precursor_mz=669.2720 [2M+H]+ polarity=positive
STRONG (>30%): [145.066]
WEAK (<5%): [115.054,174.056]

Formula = C20H18N2O3
Smiles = Cc1c(CNC(=O)C2CC(=O)Nc3ccccc32)oc2ccccc12
Instrument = Bruker timsTOF Pro 2
Collision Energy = 60 eV
Ccs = 241.5
